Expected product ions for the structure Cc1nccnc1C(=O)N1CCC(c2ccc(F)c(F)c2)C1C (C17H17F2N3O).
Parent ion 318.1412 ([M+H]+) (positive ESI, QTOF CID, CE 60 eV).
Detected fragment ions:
66.035:97 / 93.045:1000 / 101.020:36 / 101.039:60 /
119.030:27 / 121.043:39 / 127.036:607 / 133.045:320 /
141.051:133 / 146.053:142 / 151.036:206 / 153.051:139 /
164.044:72 / 165.052:91
Ion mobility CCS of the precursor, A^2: 171.9
